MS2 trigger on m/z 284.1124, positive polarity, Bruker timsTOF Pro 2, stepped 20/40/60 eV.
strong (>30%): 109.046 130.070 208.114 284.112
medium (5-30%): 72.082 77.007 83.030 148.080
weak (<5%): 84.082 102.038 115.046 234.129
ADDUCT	[M+H]+
FORMULA	C14H18FNO2S
SMILES	CC1(C)CN(C(=O)Cc2cccc(F)c2)CCS1=O
